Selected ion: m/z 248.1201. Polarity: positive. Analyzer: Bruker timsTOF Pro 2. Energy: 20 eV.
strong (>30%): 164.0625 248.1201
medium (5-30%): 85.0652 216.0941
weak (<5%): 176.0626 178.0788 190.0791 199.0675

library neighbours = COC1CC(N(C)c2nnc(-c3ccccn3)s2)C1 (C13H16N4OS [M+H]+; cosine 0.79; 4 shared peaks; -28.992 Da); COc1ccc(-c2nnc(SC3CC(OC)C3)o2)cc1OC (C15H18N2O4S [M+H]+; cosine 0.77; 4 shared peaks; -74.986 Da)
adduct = [M+H]+
neutral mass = 247.1121
candidate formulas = C13H14FN3O (+3.0 ppm), C11H19FNO2P (-3.7 ppm), C16H13N3 (+7.6 ppm); 11 CHNOPSFCl formulas within 10 ppm
formula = C13H14FN3O
neutral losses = CH4O (methanol) to 216.0941
groups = methoxy, benzene ring, pyrimidine, aryl fluoride
smiles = COC1(C)CC1Nc1ncnc2ccc(F)cc12
